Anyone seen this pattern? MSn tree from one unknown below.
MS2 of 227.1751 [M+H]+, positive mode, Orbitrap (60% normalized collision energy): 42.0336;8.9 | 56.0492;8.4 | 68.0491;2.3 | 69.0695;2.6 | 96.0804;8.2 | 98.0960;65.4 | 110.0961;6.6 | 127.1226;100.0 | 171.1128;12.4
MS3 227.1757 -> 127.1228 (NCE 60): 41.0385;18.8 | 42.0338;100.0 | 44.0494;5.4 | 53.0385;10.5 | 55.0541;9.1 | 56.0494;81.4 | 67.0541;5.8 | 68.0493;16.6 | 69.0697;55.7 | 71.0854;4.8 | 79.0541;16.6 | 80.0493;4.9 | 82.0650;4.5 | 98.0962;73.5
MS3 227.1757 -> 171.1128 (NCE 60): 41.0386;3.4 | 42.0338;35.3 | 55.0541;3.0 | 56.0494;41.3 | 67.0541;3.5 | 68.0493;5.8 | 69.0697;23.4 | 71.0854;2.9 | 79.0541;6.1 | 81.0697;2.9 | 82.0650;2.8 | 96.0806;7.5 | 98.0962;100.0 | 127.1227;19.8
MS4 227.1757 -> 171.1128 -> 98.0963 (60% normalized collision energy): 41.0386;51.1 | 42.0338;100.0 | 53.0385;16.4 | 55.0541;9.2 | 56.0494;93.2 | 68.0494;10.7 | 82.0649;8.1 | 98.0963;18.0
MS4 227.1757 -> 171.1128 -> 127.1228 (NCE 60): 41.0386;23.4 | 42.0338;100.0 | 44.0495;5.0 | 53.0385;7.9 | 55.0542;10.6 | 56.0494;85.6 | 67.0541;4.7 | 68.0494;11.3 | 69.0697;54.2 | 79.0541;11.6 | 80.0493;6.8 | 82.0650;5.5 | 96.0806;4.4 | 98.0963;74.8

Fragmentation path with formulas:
C12H23N2O2+ -(C5H8O2)-> C7H15N2+
C12H23N2O2+ -(C4H8)-> C8H15N2O2+ -(C2H3NO2)-> C6H12N+
C12H23N2O2+ -(C4H8)-> C8H15N2O2+ -(CO2)-> C7H15N2+
Candidate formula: C12H22N2O2. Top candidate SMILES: CC(C)(C)OC(=O)N1CC2(CCNCC2)C1.
